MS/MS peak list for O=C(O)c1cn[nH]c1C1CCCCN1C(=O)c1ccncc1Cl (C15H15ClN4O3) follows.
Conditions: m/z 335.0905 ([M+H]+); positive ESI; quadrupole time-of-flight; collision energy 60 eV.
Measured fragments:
76.0191, int 48;
78.0349, int 152;
80.0500, int 52;
84.9846, int 259;
106.0658, int 184;
111.9956, int 595;
114.0112, int 999;
116.0502, int 95;
118.0533, int 52;
119.0609, int 54;
121.0404, int 182;
131.0610, int 57;
132.0682, int 54;
133.0408, int 53;
133.0766, int 171;
139.9905, int 294;
148.0513, int 196;
159.0556, int 55;
161.0717, int 117;
176.0824, int 115
CCS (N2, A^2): 172.9
